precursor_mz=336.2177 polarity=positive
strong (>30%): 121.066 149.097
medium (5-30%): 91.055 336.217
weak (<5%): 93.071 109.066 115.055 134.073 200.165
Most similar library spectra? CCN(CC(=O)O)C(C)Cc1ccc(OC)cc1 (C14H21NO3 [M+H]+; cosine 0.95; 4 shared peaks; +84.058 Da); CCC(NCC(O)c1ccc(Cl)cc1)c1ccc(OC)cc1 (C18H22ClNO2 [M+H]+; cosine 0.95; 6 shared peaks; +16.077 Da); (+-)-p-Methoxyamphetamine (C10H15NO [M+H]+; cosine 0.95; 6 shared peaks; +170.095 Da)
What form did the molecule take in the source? [M+H]+
Formula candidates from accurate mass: C19H29NO4 (+2.3 ppm), C14H30ClN5O2 (+4.8 ppm), C14H27F2N5O2 (-8.5 ppm); 16 CHNOPSFCl formulas within 10 ppm
Neutral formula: C19H29NO4
What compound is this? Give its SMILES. COCC1CN(C(=O)C(C)(C)c2ccccc2OC)CC(C)(C)O1
Identify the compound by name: 1-[6-(methoxymethyl)-2,2-dimethylmorpholin-4-yl]-2-(2-methoxyphenyl)-2-methylpropan-1-one
Instrument: Bruker timsTOF Pro 2
Collision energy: stepped 20/40/60 eV
Collision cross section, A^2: 175.3
